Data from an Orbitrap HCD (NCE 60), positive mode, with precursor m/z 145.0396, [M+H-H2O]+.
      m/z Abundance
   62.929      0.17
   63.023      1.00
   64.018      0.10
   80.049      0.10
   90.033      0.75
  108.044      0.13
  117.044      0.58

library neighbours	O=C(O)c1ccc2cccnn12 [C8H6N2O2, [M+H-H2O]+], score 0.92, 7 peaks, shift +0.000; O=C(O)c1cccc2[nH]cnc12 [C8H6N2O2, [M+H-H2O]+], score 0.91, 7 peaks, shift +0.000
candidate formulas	C8H6N2O2 (-0.2 ppm)
formula	C8H6N2O2
precursor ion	C8H5N2O+
fragments	117.044 C7H5N2+
smiles	O=C(O)c1c[nH]c2cccnc12
